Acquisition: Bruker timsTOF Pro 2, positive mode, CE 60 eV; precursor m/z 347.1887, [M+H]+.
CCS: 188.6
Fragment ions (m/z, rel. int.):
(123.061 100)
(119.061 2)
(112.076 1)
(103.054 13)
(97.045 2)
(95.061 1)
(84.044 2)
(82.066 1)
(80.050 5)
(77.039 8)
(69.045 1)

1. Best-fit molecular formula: C18H23FN4O2
2. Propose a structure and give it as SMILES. COC1CC(c2ncc[nH]2)N(CC(=O)NCc2ccc(C)c(F)c2)C1
